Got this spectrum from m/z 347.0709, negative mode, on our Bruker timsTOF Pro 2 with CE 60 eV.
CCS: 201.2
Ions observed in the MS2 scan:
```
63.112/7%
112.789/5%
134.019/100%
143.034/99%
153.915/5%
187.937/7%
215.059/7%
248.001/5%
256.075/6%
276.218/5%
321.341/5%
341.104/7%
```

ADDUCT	[M-H]-
NEUTRAL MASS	348.0780
FORMULA	C16H16N2O5S
GROUPS	carboxylic acid, amide, benzene ring, thiazole
SMILES	O=C(NCCc1nc(C(=O)O)cs1)c1ccc2c(c1)OCCCO2
NAME	2-{2-[(3,4-dihydro-2H-1,5-benzodioxepin-7-yl)formamido]ethyl}-1,3-thiazole-4-carboxylic acid
